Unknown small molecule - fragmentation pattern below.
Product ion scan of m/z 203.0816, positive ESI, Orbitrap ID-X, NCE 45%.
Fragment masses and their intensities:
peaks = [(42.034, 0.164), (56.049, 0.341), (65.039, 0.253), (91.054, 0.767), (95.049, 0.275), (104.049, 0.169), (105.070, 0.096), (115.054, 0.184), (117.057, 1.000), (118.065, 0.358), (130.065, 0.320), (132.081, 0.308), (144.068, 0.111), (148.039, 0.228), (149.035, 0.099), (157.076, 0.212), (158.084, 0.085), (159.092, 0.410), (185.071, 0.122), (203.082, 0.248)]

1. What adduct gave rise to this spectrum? [M+H]+
2. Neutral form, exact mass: 202.0742
3. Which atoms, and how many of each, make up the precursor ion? C11H11N2O2+
4. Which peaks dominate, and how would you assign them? 185.071 C11H9N2O+; 159.092 C10H11N2+; 158.084 C10H10N2+; 157.076 C10H9N2+; 144.068 C9H8N2+; 95.049 C6H7O+
5. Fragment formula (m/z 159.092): C10H11N2+
6. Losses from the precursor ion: H2O (water) to 185.071; CO2 (carbon dioxide) to 159.092; CH2O2 (formic acid (or H2O + CO)) to 157.076
7. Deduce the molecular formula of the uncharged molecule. C11H10N2O2
8. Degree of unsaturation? 8
9. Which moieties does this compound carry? carboxylic acid; benzene ring; pyrazole
10. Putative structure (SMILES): Cc1cnn(-c2ccc(C(=O)O)cc2)c1
